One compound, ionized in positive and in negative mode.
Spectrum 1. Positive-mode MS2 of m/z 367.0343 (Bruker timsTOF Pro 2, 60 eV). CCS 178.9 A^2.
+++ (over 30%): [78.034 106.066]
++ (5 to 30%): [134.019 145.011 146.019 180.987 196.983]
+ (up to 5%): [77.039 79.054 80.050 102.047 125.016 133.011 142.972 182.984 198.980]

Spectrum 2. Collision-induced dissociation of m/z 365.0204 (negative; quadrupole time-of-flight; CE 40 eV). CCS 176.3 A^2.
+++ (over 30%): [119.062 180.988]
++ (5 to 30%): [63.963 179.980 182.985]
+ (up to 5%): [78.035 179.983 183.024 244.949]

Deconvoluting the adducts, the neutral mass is 366.0270 from 367.0343 as [M+H]+; 366.0277 from 365.0204 as [M-H]-.
Give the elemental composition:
C16H15ClN2O2S2
Major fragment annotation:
from the [M+H]+ precursor, 180.987 C9H6ClS+; 146.019 C9H6S+; 145.011 C9H5S+; 106.066 C7H8N+; 78.034 C5H4N+
Molecular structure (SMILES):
Cc1sc2ccc(Cl)cc2c1S(=O)(=O)NC(C)c1ccccn1
